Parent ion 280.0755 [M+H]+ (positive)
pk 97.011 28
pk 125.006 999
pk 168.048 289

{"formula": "C12H13N3O3S", "fragments": "168.048 C8H10NOS+, 125.006 C6H5OS+", "smiles": "N(CCn1cnc(C(=O)O)c1)C(=O)c1cc(C)cs1", "instrument": "Bruker timsTOF Pro 2", "collision_energy": "40 eV", "ccs": "165.2"}
